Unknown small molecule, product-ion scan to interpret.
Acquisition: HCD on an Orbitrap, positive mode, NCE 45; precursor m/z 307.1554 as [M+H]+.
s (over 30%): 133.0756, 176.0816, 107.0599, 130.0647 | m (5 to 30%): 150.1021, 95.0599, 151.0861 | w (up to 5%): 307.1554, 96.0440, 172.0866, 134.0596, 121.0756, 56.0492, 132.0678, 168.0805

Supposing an [M+H]+ ion, M works out to 307.1554 - 1.0073 = 306.1481 Da.
Candidates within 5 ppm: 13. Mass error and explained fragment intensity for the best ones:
C18H18N4O +0.2 ppm, 100%
C10H20ClFN8 -0.7 ppm, 47%
C8H16F2N10O +1.5 ppm, 77%
C15H19FN4O2 -3.5 ppm, 100%
C13H18F4N4 +4.5 ppm, 60%
Parsimony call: C18H18N4O (+0.2 ppm, RDBE 12) beats C15H19FN4O2, which covers the fragments equally but needs more heteroatom kinds.
Diagnostic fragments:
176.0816 C9H10N3O+, loss of C9H9N
150.1021 C8H12N3+, loss of C10H7NO
133.0756 C8H9N2+, loss of C10H10N2O
130.0647 C9H8N+, loss of C9H11N3O; indolylmethyl (quinolinium)
107.0599 C6H7N2+, loss of C12H12N2O
96.0440 C5H6NO+, loss of C13H13N3
95.0599 C5H7N2+, loss of C13H12N2O
Compound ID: 2-(1H-indol-3-yl)-N-[1-(pyridin-2-yl)azetidin-3-yl]acetamide; molecular formula C18H18N4O; SMILES O=C(Cc1c[nH]c2ccccc12)NC1CN(c2ccccn2)C1
